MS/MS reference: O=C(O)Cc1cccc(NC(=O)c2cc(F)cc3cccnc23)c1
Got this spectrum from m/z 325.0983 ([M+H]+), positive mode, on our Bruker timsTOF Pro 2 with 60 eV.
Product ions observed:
mass & intensity \\
77.0389 & 5 \\
79.0545 & 3 \\
99.0234 & 6 \\
100.0189 & 3 \\
119.0298 & 8 \\
126.0345 & 38 \\
146.0407 & 100 \\
154.0406 & 9 \\
174.0355 & 19 \\
CCS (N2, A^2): 176.9
